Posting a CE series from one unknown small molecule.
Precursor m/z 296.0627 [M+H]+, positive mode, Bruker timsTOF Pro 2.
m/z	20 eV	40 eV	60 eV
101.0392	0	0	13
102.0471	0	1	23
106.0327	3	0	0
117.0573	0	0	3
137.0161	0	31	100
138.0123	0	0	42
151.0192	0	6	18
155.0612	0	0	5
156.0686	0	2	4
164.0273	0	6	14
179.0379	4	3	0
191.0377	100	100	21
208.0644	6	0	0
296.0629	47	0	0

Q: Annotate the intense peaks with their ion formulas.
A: 191.0377 C10H8ClN2+, 164.0273 C7H6N3S+, 138.0123 C5H4N3S+
Q: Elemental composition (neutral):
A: C13H14ClN3OS
Q: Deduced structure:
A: c1cc(Cl)ccc1-c1c[nH]c(CNC(=O)CSC)n1
